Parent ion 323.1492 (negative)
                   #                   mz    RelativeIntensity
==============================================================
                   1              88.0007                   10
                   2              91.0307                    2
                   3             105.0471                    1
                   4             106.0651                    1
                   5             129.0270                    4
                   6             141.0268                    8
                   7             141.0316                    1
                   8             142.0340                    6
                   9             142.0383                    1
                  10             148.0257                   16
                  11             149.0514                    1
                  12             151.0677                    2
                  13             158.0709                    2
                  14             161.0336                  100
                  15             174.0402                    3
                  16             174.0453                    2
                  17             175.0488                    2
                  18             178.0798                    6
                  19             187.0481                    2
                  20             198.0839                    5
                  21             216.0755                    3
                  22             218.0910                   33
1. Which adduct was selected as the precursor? [M-H]-
2. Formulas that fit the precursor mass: C16H19F3N4 (+0.9 ppm), C17H24O6 (-2.5 ppm), C15H24ClF3N2 (-4.7 ppm), C8H20F4N6O3 (+9.8 ppm); 36 CHNOPSFCl formulas within 10 ppm
3. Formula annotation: C16H19F3N4
4. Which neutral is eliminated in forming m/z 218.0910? C7H7N
5. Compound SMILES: [nH]1c(C(F)(F)F)cnc1C1CCCN(Cc2ncccc2C)C1
6. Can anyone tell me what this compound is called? 3-methyl-2-({3-[5-(trifluoromethyl)-1H-imidazol-2-yl]piperidin-1-yl}methyl)pyridine
7. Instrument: Bruker timsTOF Pro 2
8. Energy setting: 60 eV
9. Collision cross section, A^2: 174.1
